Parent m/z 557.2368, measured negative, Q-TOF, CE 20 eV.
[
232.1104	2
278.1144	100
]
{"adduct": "[2M-H]-", "formula": "C13H17N3O4", "groups": "carboxylic acid, amide, pyrrolidine", "smiles": "CCCn1nc(C(=O)N2CCCC2C(=O)O)ccc1=O"}
